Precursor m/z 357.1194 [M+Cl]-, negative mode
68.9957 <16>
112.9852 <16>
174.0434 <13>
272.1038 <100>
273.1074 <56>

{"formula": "C17H20F2N2O2", "fragments": "174.0434 C9H6N2O2-", "smiles": "NC(=O)c1cccc2c1CCCN2C(=O)C1CCC(F)(F)CC1", "instrument": "Orbitrap ID-X, MSn scans merged into one pseudo-MS2", "collision_energy": "merged NCE 15/20/40/60"}
